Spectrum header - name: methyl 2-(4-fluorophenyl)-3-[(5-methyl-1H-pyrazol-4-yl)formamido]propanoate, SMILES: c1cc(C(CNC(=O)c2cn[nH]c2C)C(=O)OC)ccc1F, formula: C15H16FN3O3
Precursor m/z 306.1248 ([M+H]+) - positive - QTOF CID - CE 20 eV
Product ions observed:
109.0402 100 C5H5N2O+
138.0675 6
198.0932 17 C10H13FNO2+
246.1045 9 C13H13FN3O+
274.0996 13 C14H13FN3O2+
306.1256 3 C15H17FN3O3+
Collision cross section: 169.4
